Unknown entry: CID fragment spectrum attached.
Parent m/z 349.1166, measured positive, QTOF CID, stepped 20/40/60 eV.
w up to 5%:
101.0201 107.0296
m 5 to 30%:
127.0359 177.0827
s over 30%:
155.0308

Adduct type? [M+H]+. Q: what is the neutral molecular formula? C18H15F3N2O2. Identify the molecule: 5-(2,4-difluoro-5-methylbenzoyl)-8-fluoro-1-methyl-2,3,4,5-tetrahydro-1H-1,5-benzodiazepin-2-one. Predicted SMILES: Cc1cc(C(=O)N2CCC(=O)N(C)c3cc(F)ccc32)c(F)cc1F.
